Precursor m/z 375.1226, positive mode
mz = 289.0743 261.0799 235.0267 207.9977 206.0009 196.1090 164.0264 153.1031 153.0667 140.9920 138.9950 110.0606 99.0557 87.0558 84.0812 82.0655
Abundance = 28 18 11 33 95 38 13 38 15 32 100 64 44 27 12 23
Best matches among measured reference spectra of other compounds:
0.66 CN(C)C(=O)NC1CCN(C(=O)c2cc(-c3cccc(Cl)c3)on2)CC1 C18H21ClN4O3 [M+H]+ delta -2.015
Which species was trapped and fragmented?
[M+H]+
Which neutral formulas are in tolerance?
C18H19ClN4O3 (+2.0 ppm), C9H20F5N4O4P (+2.9 ppm), C17H23ClO7 (+5.6 ppm), C12H18N6O8 (-8.8 ppm); 132 CHNOPSFCl formulas within 10 ppm
Which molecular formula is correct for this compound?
C18H19ClN4O3
Which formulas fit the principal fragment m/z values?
289.0743 C15H14ClN2O2+, 206.0009 C10H5ClNO2+, 153.1031 C8H13N2O+, 110.0606 C6H8NO+, 99.0557 C4H7N2O+
Is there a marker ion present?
84.0812 = tetrahydropyridinium (piperidine type)
Structure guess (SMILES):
O=C(c1cc(-c2cccc(Cl)c2)on1)N1CCCC(N2CCNC2=O)C1
Which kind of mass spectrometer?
Bruker timsTOF Pro 2
Energy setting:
40 eV
Collision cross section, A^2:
190.7
